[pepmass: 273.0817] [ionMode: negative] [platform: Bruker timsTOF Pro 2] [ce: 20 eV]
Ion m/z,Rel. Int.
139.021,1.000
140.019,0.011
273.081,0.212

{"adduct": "[M-H]-", "formula": "C13H14N4OS", "precursor_ion": "C13H13N4OS-", "rdbe": "9", "smiles": "c1(C2CC2)nnc(SCc2ccc(C(N)=O)cc2)[nH]1", "name": "4-{[(5-cyclopropyl-4H-1,2,4-triazol-3-yl)sulfanyl]methyl}benzamide"}
